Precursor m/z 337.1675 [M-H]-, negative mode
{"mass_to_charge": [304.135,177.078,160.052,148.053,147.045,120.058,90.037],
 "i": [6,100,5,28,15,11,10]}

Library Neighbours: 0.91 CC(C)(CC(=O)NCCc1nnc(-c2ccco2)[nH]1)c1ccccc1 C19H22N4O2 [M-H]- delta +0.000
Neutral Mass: 338.1743
Formula: C19H22N4O2
Precursor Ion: C19H21N4O2-
Smiles: CCCC(C(=O)NCCc1nnc(-c2ccco2)[nH]1)c1ccccc1
Instrument: Bruker timsTOF Pro 2
Collision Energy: 40 eV
Ccs: 194.9
